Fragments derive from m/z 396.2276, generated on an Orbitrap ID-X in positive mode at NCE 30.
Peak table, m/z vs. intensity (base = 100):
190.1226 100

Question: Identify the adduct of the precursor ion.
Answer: [M+H]+
Question: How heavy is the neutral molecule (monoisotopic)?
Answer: 395.2209
Question: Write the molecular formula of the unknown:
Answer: C23H29N3O3
Question: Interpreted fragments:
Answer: 190.1226 C12H16NO+
Question: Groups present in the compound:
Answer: amide; alcohol; tertiary amine; benzene ring; piperidine
Question: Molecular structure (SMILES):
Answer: CC(NC(=O)C(c1ccccc1)N1CCC(O)CC1)C(=O)NCc1ccccc1
